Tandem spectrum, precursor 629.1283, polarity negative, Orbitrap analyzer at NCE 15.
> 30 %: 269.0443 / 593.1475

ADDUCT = [M+Cl]-
NEUTRAL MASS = 594.1585
CANDIDATE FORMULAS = C27H30O15 (+0.7 ppm), C19H36FN4O10PS2 (-0.9 ppm), C22H24F2N10O6S (+3.4 ppm), C16H32F2N2O19 (+3.6 ppm), C41H23FN2S (+3.9 ppm); 449 CHNOPSFCl formulas within 5 ppm
FORMULA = C27H30O15
CLASS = Phenylpropanoids and polyketides > Flavonoids > Flavonoid glycosides
NAME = Oroxin B
SMILES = O=c1cc(-c2ccccc2)oc2cc(OC3OC(COC4OC(CO)C(O)C(O)C4O)C(O)C(O)C3O)c(O)c(O)c12
